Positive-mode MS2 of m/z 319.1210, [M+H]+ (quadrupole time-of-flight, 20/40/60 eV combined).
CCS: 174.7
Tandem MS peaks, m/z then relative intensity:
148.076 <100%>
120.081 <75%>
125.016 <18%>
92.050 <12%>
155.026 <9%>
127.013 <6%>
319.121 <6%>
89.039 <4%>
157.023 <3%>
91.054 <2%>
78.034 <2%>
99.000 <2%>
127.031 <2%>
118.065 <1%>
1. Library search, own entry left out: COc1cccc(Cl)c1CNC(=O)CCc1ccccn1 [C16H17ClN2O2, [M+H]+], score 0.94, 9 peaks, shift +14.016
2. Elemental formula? C17H19ClN2O2
3. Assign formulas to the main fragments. 155.026 C8H8ClO+, 148.076 C9H10NO+, 125.016 C7H6Cl+, 120.081 C8H10N+, 92.050 C6H6N+, 89.039 C7H5+
4. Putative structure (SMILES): COc1cccc(Cl)c1CNC(=O)CCCc1ccccn1
